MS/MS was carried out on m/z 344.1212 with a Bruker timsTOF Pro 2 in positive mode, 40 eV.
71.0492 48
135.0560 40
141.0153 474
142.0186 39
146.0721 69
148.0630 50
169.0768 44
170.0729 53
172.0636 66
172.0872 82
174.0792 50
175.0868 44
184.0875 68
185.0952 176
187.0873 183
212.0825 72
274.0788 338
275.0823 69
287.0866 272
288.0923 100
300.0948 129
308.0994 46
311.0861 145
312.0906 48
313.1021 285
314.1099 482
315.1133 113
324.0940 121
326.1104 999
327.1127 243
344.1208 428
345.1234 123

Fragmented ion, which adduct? [M+H]+
Possible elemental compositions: C14H27Cl2NO2S (-0.1 ppm), C18H15F2N3O2 (+2.0 ppm), C11H20F3N5S2 (+7.9 ppm), C16H14F5N3 (+9.1 ppm); 72 CHNOPSFCl formulas within 10 ppm
Which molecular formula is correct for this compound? C18H15F2N3O2
Elemental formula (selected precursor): C18H16F2N3O2+
Which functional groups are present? amide; benzene ring; imidazole; aryl fluoride
Write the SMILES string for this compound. O=C(Nc1ccc2[nH]c(C3CCCO3)nc2c1)c1c(F)cccc1F
Identify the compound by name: 2,6-difluoro-N-[2-(oxolan-2-yl)-1H-1,3-benzodiazol-5-yl]benzamide
